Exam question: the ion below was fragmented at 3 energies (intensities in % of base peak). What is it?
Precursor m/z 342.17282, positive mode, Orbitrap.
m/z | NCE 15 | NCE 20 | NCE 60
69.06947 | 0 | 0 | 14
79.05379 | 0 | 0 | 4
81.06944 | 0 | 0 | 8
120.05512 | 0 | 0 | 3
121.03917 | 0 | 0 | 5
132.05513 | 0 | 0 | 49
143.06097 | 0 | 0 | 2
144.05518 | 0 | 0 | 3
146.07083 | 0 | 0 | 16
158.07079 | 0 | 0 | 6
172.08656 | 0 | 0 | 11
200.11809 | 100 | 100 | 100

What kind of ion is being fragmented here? [M+H]+
Give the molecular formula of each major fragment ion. 200.11809 C12H14N3+; 172.08656 C10H10N3+; 146.07083 C8H8N3+; 132.05513 C7H6N3+; 69.06947 C5H9+
Which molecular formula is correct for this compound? C18H20FN5O
Compound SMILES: Cc1nc(C)c(F)c(OCC2CCN(c3cc(C#N)ccn3)CC2)n1
Compound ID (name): 2-(4-{[(5-fluoro-2,6-dimethylpyrimidin-4-yl)oxy]methyl}piperidin-1-yl)pyridine-4-carbonitrile
